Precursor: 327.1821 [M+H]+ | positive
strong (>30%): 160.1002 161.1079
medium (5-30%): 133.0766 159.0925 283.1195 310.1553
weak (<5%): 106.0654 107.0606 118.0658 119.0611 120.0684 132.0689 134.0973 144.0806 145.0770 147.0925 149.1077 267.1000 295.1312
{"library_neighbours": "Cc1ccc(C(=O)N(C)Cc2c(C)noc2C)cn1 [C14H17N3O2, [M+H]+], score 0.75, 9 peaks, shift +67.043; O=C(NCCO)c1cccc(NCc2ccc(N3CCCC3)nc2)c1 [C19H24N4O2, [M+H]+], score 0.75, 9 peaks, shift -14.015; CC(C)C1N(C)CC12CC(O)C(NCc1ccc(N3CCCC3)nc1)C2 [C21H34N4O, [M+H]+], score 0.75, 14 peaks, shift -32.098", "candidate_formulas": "C18H22N4O2 (+1.7 ppm), C18H30OS2 (+3.1 ppm), C11H19FN10O (+6.4 ppm), C15H28F2O3S (+6.4 ppm), C11H27N4O5P (+8.9 ppm); 34 CHNOPSFCl formulas within 10 ppm", "formula": "C18H22N4O2", "fragments": "310.1553 C18H20N3O2+; 295.1312 C17H17N3O2+; 283.1195 C15H15N4O2+; 161.1079 C10H13N2+; 160.1002 C10H12N2+; 159.0925 C10H11N2+; 133.0766 C8H9N2+; 107.0606 C6H7N2+", "groups": "amide; methoxy; aniline nitrogen; benzene ring; pyridine; pyrrolidine", "smiles": "COc1ccc(C(N)=O)cc1NCc1ccc(N2CCCC2)nc1", "name": "4-methoxy-3-({[6-(pyrrolidin-1-yl)pyridin-3-yl]methyl}amino)benzamide", "instrument": "Bruker timsTOF Pro 2", "collision_energy": "40 eV", "ccs": "177.0"}
